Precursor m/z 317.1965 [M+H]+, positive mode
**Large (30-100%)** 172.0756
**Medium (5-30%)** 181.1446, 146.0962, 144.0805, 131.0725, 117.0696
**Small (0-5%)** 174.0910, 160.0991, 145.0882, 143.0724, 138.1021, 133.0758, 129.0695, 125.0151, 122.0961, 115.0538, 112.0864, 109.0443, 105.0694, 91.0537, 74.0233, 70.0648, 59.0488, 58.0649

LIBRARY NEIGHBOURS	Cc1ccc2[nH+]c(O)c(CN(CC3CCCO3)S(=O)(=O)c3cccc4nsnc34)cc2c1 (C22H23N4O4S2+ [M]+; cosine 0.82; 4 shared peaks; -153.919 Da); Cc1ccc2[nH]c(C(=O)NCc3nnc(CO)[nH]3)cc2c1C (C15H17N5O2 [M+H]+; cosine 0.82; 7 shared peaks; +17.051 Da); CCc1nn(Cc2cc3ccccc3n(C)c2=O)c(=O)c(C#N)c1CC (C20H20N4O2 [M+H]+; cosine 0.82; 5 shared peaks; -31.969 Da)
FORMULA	C17H24N4O2
FRAGMENTS	105.0694 C8H9+
SMILES	c1c(-n2cc(C(=O)NCCCOC(C)C)nn2)ccc(C)c1C
NAME	1-(3,4-dimethylphenyl)-N-[3-(propan-2-yloxy)propyl]-1H-1,2,3-triazole-4-carboxamide
INSTRUMENT	Orbitrap ID-X
COLLISION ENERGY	NCE 60
